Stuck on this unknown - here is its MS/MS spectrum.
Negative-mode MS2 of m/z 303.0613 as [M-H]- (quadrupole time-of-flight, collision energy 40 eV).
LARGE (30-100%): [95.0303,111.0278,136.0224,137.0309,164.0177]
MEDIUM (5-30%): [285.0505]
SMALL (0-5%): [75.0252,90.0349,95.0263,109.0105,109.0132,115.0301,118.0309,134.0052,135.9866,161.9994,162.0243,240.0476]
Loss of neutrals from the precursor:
H2O (water) to 285.0505
Which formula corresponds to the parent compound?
C15H13FN2O2S
Output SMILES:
NC(=O)c1c(NC(=O)c2ccccc2F)sc2c1CCC2
Proposed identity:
2-(2-fluorobenzamido)-4H,5H,6H-cyclopenta[b]thiophene-3-carboxamide
